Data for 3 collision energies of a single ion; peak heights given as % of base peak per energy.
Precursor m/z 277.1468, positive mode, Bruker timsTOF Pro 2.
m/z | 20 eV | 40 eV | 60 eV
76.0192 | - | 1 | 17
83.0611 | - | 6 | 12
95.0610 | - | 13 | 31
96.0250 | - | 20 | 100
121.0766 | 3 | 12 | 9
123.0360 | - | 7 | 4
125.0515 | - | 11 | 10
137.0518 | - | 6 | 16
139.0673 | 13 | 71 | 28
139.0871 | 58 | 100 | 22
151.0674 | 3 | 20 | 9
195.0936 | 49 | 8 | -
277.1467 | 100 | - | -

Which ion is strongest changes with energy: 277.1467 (C14H18FN4O+) at the low end, 96.0250 (C5H3FN+) at the high end.
- How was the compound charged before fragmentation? [M+H]+
- Assign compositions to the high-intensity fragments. 195.0936 C10H12FN2O+; 151.0674 C8H8FN2+; 139.0871 C7H11N2O+; 139.0673 C7H8FN2+; 137.0518 C7H6FN2+; 125.0515 C6H6FN2+; 96.0250 C5H3FN+; 83.0611 C4H7N2+
- Which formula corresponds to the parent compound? C14H17FN4O
- Output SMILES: Cc1cnn(CC2CN(c3ccc(F)cn3)CCO2)c1
